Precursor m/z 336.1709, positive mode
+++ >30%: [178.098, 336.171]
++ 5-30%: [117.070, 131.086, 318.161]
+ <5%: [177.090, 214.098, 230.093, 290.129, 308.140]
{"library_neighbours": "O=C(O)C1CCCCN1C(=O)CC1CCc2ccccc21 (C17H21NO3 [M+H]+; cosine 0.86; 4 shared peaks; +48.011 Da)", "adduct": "[M+H]+", "formula": "C20H21N3O2", "fragments": "178.098 C9H12N3O+, 131.086 C10H11+, 117.070 C9H9+", "rdbe": "12", "groups": "amide; urea; benzene ring", "smiles": "O=C1NCCN1c1cccc(NC(=O)C2(c3ccccc3)CCC2)c1", "instrument": "Orbitrap ID-X", "collision_energy": "20% (normalized)"}
